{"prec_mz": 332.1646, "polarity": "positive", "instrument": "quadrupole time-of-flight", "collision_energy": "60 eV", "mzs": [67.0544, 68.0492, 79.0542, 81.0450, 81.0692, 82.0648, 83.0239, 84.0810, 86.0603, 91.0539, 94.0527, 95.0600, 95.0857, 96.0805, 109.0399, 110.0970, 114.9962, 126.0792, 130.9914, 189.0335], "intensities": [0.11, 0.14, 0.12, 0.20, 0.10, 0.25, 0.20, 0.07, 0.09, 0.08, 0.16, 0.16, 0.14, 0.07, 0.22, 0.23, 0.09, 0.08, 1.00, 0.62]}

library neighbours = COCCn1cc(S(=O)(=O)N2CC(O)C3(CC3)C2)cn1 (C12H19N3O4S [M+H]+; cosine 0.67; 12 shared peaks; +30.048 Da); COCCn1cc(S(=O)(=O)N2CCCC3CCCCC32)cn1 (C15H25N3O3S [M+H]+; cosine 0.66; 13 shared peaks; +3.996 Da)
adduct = [M+H]+
candidate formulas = C14H25N3O4S (+2.3 ppm), C10H25N3O9 (-5.3 ppm), C18H17N7 (+8.4 ppm); 43 CHNOPSFCl formulas within 10 ppm
formula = C14H25N3O4S
fragments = 130.9914 C3H3N2O2S+, 110.0970 C7H12N+, 109.0399 C5H5N2O+, 95.0600 C5H7N2+, 94.0527 C5H6N2+, 82.0648 C5H8N+, 81.0450 C4H5N2+, 68.0492 C4H6N+
smiles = COCCn1cc(S(=O)(=O)N2CCC(O)CC(C)(C)C2)cn1
